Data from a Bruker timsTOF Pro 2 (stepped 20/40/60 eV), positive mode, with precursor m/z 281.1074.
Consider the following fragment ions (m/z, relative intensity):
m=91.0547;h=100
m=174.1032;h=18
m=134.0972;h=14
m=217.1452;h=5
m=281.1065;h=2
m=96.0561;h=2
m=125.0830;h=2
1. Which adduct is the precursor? [M+H]+
2. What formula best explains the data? C12H16N4O2S
3. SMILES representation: CN(Cc1ncnn1C)S(=O)(=O)Cc1ccccc1
